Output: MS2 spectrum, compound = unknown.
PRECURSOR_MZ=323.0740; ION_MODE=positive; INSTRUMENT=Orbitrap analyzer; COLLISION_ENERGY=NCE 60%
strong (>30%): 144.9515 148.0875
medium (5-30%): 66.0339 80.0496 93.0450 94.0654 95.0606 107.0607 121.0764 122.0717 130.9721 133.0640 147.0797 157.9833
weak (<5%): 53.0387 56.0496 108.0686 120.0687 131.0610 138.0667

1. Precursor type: [M+H]+
2. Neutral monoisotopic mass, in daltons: 322.0655
3. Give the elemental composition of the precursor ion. C14H16ClN4OS+
4. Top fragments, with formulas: 157.9833 C6H5ClNS+, 148.0875 C8H10N3+, 144.9515 C5H2ClOS+, 122.0717 C6H8N3+, 121.0764 C7H9N2+, 107.0607 C6H7N2+, 93.0450 C5H5N2+, 80.0496 C5H6N+
5. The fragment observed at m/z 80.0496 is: C5H6N+
6. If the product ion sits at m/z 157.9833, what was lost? C8H11N3O
7. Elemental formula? C14H15ClN4OS
8. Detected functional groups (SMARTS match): amide, aniline nitrogen, thiophene, aryl chloride
9. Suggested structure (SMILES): Cc1ccc(N2CC(N(C)C(=O)c3ccc(Cl)s3)C2)nn1
10. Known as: 5-chloro-N-methyl-N-[1-(6-methylpyridazin-3-yl)azetidin-3-yl]thiophene-2-carboxamide
